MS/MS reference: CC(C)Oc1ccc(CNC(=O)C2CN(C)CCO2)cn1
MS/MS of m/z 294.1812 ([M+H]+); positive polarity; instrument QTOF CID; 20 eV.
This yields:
(100.076,44) [C5H10NO+]
(108.045,478) [C6H6NO+]
(145.098,587) [C6H13N2O2+]
(150.092,93) [C9H12NO+]
(157.098,25) [C7H13N2O2+]
(252.135,999) [C12H18N3O3+]
(294.182,241) [C15H24N3O3+]
